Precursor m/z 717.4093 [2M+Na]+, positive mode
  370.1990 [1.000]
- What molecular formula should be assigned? C20H29NO4
- Which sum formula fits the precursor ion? C40H58N2NaO8+
- Instrument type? Bruker timsTOF Pro 2
- CE: 40 eV
- CCS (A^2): 266.4
